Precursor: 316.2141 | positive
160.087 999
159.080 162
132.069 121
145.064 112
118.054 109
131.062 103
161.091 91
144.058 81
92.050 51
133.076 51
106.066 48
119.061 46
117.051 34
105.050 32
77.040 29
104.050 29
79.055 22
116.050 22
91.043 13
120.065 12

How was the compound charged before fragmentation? [M+H]+
Exact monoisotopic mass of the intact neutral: 315.2059
Candidate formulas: C14H26FN5O2 (-0.7 ppm), C9H27ClFN9 (+2.0 ppm), C17H25N5O (+2.9 ppm), C17H33NS2 (+4.4 ppm), C14H29N5OS (-7.8 ppm); 10 CHNOPSFCl formulas within 10 ppm
Formula: C17H25N5O
Which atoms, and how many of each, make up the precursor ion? C17H26N5O+
Which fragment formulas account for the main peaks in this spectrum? 160.087 C9H10N3+; 144.058 C8H6N3+; 131.062 C8H7N2+; 106.066 C7H8N+; 92.050 C6H6N+
Structural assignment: Cc1nn(C)c2ncc(CNCC3CN(C4CC4)CCO3)cc12
Name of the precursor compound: [(4-cyclopropylmorpholin-2-yl)methyl]({1,3-dimethyl-1H-pyrazolo[3,4-b]pyridin-5-yl}methyl)amine
Which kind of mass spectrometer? Bruker timsTOF Pro 2
Collision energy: 60 eV
Collision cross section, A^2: 178.6
